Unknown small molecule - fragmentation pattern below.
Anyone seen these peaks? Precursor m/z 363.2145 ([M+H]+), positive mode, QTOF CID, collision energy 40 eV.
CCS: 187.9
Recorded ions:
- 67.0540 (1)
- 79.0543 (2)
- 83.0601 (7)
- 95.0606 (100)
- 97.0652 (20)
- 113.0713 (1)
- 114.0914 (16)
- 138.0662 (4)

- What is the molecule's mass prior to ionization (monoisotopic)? 362.2066
- Determine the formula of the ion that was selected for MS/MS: C17H27N6O3+
- Can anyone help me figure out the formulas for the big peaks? 114.0914 C6H12NO+, 97.0652 C6H9O+, 95.0606 C5H7N2+
- What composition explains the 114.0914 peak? C6H12NO+
- Neutral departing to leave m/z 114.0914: C11H15N5O2
- Molecular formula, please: C17H26N6O3
- What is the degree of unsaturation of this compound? 8
- What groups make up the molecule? urea, pyrazole
- Give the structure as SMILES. CC(C)c1noc(C(NC(=O)NCc2cnn(C)c2)C2CCOCC2)n1
